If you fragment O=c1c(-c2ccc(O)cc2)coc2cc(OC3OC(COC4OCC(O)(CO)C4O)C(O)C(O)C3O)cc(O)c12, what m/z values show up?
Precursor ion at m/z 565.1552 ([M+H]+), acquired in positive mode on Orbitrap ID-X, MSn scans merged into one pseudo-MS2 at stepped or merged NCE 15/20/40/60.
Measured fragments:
68.9971=3 <C3HO2+>, 69.0334=2 <C4H5O+>, 91.0542=15, 119.0492=2 <C8H7O+>, 121.0284=2 <C7H5O2+>, 133.0494=2 <C5H9O4+>, 141.0700=4, 145.0285=2 <C9H5O2+>, 149.0234=4 <C8H5O3+>, 153.0183=12 <C7H5O4+>, 169.0650=4, 197.0599=4, 215.0705=10, 243.0654=7 <C14H11O4+>, 253.0497=3 <C15H9O4+>, 271.0602=100 <C15H11O5+>, 433.1132=34 <C21H21O10+>
